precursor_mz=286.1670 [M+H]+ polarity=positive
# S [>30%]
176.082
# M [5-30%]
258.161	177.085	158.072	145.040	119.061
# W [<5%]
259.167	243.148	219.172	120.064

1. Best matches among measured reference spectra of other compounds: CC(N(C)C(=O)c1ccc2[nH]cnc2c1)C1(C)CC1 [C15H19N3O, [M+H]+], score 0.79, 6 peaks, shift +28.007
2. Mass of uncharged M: 285.1590
3. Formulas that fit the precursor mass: C7H21ClFN9 (+1.7 ppm), C15H19N5O (+2.7 ppm), C15H27NS2 (+4.3 ppm), C11H25ClFN3O2 (-7.7 ppm), C12H25F2NO2S (+8.1 ppm); 14 CHNOPSFCl formulas within 10 ppm
4. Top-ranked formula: C15H19N5O
5. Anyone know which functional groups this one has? amide, benzene ring
6. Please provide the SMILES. C1CCCC(N(C)C(=O)c2cccc(-n3cnnn3)c2)C1
7. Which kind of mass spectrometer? Bruker timsTOF Pro 2
8. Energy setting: 20 eV
9. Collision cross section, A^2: 243.8
